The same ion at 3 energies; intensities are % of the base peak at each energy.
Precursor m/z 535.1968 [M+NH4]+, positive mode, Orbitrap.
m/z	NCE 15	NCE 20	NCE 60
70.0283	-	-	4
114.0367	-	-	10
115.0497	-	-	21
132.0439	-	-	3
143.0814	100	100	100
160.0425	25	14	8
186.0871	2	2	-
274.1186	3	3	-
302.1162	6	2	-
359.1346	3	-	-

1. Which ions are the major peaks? 160.0425 C6H10NO2S+; 143.0814 C6H11N2O2+; 115.0497 C4H7N2O2+
2. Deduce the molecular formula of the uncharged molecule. C23H27N5O7S
3. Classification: Organic acids and derivatives > Carboxylic acids and derivatives > Amino acids, peptides, and analogues
4. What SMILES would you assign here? N(C(=O)C(NC(=O)N1CCN(CC)C(=O)C1=O)c1ccccc1)C1C(=O)N2C1SC(C)(C)C2C(=O)O
5. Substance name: piperacillin
